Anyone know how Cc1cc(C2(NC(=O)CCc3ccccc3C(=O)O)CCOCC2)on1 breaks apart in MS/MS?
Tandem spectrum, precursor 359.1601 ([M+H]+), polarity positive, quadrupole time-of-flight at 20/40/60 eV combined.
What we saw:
> 82.0295 0.234
> 103.0547 0.277
> 131.0495 0.578
> 136.0762 0.320
> 148.0761 0.256
> 159.0446 0.552
> 166.0867 1.000
> 176.0710 0.781
